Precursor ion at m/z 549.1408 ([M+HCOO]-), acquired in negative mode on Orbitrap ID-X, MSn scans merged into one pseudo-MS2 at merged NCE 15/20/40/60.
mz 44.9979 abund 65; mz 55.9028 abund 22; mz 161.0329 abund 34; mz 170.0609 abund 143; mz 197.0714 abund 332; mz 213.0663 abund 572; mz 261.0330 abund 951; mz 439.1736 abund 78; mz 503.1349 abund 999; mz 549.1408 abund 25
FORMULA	C24H23F3N4O3S
SMILES	NC(=O)c1cc(-c2ccc(S(=O)(=O)C3CCC(Nc4ccc(C(F)(F)F)cn4)CC3)cc2)ccn1
NAME	CCR6 inhibitor 1
